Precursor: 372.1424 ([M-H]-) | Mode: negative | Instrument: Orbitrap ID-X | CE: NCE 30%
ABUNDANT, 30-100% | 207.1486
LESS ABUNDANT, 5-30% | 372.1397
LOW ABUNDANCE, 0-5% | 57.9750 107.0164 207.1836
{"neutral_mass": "373.1494", "candidate_formulas": "C16H27N3O3S2 (+0.8 ppm), C11H22F3N7O2S (-3.0 ppm), C13H20FN7O5 (-3.5 ppm), C19H18F3N5 (-4.7 ppm); 42 CHNOPSFCl formulas within 5 ppm", "formula": "C16H27N3O3S2", "smiles": "CCCCC1CCC(C(=O)Nc2nnc(S(=O)(=O)CCC)s2)CC1"}
